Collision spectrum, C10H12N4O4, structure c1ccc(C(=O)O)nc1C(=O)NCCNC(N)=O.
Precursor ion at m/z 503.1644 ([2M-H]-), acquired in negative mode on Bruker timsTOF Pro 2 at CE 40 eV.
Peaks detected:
164.083 99 C8H10N3O-
190.063 100 C9H8N3O2-
234.052 76 C10H8N3O4-
251.078 20 C10H11N4O4-
